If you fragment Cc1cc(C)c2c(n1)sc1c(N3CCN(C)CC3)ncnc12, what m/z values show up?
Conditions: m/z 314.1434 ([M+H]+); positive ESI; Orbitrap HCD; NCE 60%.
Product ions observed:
Dominant: 257.086 [C13H13N4S+]. Intermediate: 214.044 [C11H8N3S+] / 44.049 [C2H6N+] / 230.075 / 189.048 / 216.059 [C11H10N3S+]. Minor: 84.081 [C5H10N+] / 283.102 [C15H15N4S+] / 213.036 [C11H7N3S+] / 148.087 / 58.065 [C3H8N+] / 42.034 [C2H4N+].
